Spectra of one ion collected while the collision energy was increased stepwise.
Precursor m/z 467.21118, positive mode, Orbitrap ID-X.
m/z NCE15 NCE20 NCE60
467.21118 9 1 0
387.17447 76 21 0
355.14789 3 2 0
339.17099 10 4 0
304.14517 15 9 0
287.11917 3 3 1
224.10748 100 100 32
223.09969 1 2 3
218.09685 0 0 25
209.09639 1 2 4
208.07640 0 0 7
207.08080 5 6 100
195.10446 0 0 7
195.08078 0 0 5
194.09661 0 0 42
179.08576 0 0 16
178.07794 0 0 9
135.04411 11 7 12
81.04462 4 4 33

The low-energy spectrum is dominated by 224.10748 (C15H14NO+), the high-energy spectrum by 207.08080 (C15H11O+).
What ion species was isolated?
[M+H]+
Peak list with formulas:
387.17447 C21H27N2O3S+; 339.17099 C20H23N2O3+; 304.14517 C19H18N3O+; 224.10748 C15H14NO+; 218.09685 C16H12N+; 207.08080 C15H11O+; 194.09661 C14H12N+; 179.08576 C14H11+
Formula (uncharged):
C25H30N4O3S
Compound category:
Amino acids, peptides, and analogues
Give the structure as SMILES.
COC(=O)C(CCSC)NC(=O)c1ccc(CNCc2cnc[nH]2)cc1-c1ccccc1C
